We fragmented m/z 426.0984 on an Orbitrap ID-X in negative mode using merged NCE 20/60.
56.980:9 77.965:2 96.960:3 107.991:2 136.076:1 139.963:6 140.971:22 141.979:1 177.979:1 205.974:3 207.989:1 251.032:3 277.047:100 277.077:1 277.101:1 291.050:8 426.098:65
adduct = [M-H]-
formula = C18H25N3O3S3
rdbe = 8
groups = amide, sulfonamide, pyrrolidine, thiophene, thiazole
smiles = CCC(C)(C)NS(=O)(=O)c1cc(-c2nc(C)c(C(=O)N3CCCC3)s2)cs1
name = 4-[4-METHYL-5-(PYRROLIDINE-1-CARBONYL)-1,3-THIAZOL-2-YL]-N-(2-METHYLBUTAN-2-YL)THIOPHENE-2-SULFONAMIDE
